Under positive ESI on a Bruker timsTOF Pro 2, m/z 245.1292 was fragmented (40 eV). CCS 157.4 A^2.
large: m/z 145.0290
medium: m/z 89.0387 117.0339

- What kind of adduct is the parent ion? [M+H]+
- Which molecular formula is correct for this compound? C14H16N2O2
- For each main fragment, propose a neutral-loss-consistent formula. 145.0290 C9H5O2+, 117.0339 C8H5O+, 89.0387 C7H5+
- Top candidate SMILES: O=C(c1coc2ccccc12)N1CCNCC1C
- Name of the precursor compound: 1-(1-benzofuran-3-carbonyl)-2-methylpiperazine
